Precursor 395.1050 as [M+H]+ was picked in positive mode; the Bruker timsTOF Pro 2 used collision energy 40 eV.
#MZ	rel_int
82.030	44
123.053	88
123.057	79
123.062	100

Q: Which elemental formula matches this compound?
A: C18H20Cl2N4O2
Q: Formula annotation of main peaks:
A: 82.030 C4H4NO+
Q: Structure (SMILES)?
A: Cc1nn(C)cc1C(=O)N1CCCCC1C(=O)Nc1ccc(Cl)cc1Cl
Q: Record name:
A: N-(2,4-dichlorophenyl)-1-(1,3-dimethyl-1H-pyrazole-4-carbonyl)piperidine-2-carboxamide
